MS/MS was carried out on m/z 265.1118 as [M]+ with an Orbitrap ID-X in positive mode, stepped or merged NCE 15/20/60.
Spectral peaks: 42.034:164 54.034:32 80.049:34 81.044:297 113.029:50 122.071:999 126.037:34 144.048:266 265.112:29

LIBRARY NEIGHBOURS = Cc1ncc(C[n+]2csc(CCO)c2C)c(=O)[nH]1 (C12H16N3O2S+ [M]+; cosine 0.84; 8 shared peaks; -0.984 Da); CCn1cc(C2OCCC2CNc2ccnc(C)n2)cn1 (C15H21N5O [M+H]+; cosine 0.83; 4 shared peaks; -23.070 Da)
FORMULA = C12H17N4OS+
FRAGMENTS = 144.048 C6H10NOS+; 126.037 C6H8NS+; 122.071 C6H8N3+; 113.029 C5H7NS+
CLASS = Pyrimidines and pyrimidine derivatives
NP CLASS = Alkaloids / Nicotinic acid alkaloids / Pyridine alkaloids
GROUPS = alcohol, thiazole, pyrimidine
SMILES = Cc1ncc(C[n+]2csc(CCO)c2C)c(N)n1
NAME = thiamine
REPORTED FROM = Escherichia coli, Homo sapiens, Trigonella foenum-graecum, Saccharomyces cerevisiae and 1 more
